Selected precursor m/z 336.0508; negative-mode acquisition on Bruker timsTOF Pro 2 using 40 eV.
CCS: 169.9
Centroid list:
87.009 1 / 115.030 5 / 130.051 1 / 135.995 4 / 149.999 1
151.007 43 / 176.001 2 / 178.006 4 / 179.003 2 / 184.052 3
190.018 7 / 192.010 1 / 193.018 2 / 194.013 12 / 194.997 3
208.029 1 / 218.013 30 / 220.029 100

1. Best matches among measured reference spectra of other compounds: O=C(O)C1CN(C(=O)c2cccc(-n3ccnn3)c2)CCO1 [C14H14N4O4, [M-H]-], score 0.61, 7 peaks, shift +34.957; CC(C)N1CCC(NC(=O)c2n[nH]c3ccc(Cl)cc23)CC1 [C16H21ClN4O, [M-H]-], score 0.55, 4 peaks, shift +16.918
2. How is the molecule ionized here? [M-H]-
3. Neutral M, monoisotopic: 337.0578
4. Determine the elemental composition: C13H12ClN5O4
5. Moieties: carboxylic acid; amide; benzene ring; morpholine; aryl chloride
6. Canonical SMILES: O=C(O)C1CN(C(=O)c2cc(Cl)ccc2-n2cnnn2)CCO1
